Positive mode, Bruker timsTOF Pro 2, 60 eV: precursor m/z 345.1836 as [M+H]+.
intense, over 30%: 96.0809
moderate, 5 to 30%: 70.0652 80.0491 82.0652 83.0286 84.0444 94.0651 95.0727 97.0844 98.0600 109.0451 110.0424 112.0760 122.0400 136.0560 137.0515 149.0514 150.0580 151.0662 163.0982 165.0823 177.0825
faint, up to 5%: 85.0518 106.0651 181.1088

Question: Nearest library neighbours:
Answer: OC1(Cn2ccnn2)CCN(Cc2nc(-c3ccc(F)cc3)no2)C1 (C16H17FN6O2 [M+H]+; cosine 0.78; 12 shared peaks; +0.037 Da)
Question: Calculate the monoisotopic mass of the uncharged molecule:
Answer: 344.1761
Question: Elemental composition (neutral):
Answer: C17H21FN6O
Question: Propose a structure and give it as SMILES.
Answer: c12nc(CN3CCC(O)(Cn4ccnn4)C3)n(CC)c1cccc2F
